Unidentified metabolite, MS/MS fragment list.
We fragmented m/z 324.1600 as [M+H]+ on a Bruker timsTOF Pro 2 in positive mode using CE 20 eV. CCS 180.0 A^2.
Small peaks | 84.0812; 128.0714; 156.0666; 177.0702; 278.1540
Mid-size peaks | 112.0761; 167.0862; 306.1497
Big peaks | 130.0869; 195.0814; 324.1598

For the [M+H]+ case the neutral comes to 324.1600 - 1.0073 = 323.1527 Da.
10 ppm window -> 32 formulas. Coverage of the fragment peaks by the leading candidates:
C20H21NO3 +1.8 ppm, 100%
C10H19F2N7O3 +3.0 ppm, 100%
C12H25N3O5S +3.8 ppm, 100%
Candidate C20H21NO3 preferred (+1.8 ppm, RDBE 11); candidates such as C10H19F2N7O3 achieve the same coverage only with more heteroatom kinds.
Major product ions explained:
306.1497 C20H20NO2+, loss of water (H2O)
278.1540 C19H20NO+, loss of formic acid (or H2O + CO) (CH2O2)
195.0814 C14H11O+, loss of C6H11NO2
167.0862 C13H11+, loss of C7H11NO3
130.0869 C6H12NO2+, loss of C14H10O
112.0761 C6H10NO+, loss of C14H12O2
The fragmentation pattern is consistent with O=C(O)C1CCCN(C(=O)C2CC2c2ccc3ccccc3c2)C1, formula C20H21NO3.
